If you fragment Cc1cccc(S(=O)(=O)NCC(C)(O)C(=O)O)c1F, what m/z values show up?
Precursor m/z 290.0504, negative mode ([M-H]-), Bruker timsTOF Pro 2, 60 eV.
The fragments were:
**30-100%** 77.965 [NO2S-]
**5-30%** 78.974 [HNO2S-] 89.039 [C7H5-] 103.042 [C4H7O3-] 104.050 109.046 [C7H6F-] 120.045 124.056 125.040
**0-5%** 79.981 [H2NO2S-] 188.019 [C7H7FNO2S-]
